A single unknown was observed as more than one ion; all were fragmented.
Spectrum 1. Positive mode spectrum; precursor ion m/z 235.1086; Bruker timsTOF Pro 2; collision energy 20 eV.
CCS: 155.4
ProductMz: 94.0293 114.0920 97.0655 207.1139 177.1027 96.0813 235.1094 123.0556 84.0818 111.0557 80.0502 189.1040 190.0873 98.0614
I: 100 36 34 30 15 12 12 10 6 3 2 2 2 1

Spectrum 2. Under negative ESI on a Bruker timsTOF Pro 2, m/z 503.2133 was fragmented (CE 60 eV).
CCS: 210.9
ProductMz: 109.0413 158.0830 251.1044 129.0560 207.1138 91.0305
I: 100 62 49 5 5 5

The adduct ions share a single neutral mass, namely 252.1119 from 235.1086 as [M+H-H2O]+, 252.1103 from 503.2133 as [2M-H]-.
1. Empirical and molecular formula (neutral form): C12H16N2O4
2. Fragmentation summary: from the [M+H-H2O]+ precursor, 207.1139 C11H15N2O2+, 177.1027 C10H13N2O+, 114.0920 C6H12NO+, 97.0655 C6H9O+, 94.0293 C5H4NO+
3. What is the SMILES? O=C(NCC1(C(=O)O)CCOCC1)c1ccc[nH]1
